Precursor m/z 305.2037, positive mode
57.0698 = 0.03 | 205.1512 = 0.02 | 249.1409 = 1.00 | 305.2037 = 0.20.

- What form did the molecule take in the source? [M+H]+
- Neutral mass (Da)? 304.1962
- Identify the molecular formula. C15H26F2N2O2
- Determine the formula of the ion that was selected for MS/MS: C15H27F2N2O2+
- What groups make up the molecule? tertiary amine, carbamate, piperidine
- Output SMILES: CC(C)(C)OC(=O)N1CCC(N2CCCCC2)C(F)(F)C1
- Instrument: Orbitrap ID-X
- Energy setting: NCE 15
